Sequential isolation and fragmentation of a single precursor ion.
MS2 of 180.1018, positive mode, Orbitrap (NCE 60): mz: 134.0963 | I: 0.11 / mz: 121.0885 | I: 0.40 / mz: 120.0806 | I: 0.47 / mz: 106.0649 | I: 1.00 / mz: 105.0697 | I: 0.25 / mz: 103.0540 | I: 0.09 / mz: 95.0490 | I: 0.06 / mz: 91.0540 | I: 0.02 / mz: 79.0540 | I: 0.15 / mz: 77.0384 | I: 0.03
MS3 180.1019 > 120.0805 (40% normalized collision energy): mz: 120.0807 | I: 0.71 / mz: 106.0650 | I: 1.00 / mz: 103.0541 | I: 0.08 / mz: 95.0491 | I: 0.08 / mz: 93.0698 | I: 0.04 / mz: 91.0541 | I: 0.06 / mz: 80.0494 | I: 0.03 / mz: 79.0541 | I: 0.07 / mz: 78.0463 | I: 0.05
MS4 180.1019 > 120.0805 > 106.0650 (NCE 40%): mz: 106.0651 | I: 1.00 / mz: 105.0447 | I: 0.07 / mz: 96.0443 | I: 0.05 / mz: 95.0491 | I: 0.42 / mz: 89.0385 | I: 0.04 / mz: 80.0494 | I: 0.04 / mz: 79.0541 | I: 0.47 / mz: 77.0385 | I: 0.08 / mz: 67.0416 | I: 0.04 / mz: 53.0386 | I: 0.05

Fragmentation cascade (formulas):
C10H14NO2+ -(C2H4O2)-> C8H10N+ -(CH2)-> C7H8N+
Precursor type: [M+H]+
Chemical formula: C10H13NO2
Please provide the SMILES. Cc1cccc(C)c1NCC(=O)O
